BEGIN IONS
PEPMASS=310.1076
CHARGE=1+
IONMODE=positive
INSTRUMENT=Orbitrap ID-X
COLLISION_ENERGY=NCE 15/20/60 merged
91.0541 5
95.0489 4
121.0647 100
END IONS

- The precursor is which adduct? [M+H]+
- How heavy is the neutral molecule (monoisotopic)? 309.1001
- Formulas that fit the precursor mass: C8H19ClF3N5S (+0.5 ppm), C18H15NO4 (+0.7 ppm), C19H11N5 (-3.6 ppm); 22 CHNOPSFCl formulas within 5 ppm
- Molecular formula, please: C18H15NO4
- Determine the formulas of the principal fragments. 121.0647 C8H9O+, 95.0489 C6H7O+, 91.0541 C7H7+
- What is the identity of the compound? BQCA
- SMILES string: COc1ccc(Cn2cc(C(=O)O)c(=O)c3ccccc32)cc1
